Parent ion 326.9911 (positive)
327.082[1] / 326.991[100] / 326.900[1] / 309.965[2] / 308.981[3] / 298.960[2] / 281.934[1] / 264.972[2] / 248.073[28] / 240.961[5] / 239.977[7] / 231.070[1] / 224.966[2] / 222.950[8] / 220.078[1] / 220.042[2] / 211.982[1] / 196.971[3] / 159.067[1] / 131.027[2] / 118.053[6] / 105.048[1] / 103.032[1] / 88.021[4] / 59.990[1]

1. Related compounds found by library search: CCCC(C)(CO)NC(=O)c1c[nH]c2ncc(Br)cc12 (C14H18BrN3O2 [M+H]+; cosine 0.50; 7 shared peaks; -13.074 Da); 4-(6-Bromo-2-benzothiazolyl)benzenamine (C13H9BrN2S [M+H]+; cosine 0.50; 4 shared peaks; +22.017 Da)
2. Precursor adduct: [M+H]+
3. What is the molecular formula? C11H11BrN4OS
4. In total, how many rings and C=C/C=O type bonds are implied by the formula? 8
5. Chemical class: Thioethers / Aryl thioethers
6. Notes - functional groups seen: aniline nitrogen; thioether; benzene ring; aryl bromide
7. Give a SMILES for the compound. CCSc1nc(=O)c(-c2cc(Br)ccc2N)n[nH]1
8. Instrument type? Orbitrap ID-X
9. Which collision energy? NCE 20
